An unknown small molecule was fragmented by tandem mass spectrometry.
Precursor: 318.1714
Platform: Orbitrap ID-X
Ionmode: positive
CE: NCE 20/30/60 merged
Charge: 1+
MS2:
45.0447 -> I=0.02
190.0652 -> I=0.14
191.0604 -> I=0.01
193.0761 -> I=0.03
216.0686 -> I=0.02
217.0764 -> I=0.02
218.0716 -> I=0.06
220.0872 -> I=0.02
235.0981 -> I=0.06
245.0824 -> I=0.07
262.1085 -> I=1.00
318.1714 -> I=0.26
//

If [M+H]+ is correct, the neutral compound is 318.1714 - 1.0073 = 317.1641 Da.
Tolerance 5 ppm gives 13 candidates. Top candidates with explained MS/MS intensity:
C19H19N5 +0.2 ppm, 100%
C11H20F5N5 +0.7 ppm, 98%
C15H24FNO5 +0.9 ppm, 78%
Result: C19H19N5 (+0.2 ppm, RDBE 13). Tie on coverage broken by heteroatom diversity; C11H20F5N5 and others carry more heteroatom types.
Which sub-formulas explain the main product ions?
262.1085 C15H12N5+, loss of butene (C4H8)
245.0824 C15H9N4+, loss of C4H11N
Fragment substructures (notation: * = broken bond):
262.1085 *n1nc(-c2cccc3ccccc23)c2c(N)ncnc21
245.0824 *c1ncnc2c1c(-c1cccc3ccccc13)nn2*
What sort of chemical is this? Benzenoids / Naphthalenes
Hence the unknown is CC(C)(C)n1nc(-c2cccc3ccccc23)c2c(N)ncnc21, corresponding to C19H19N5.
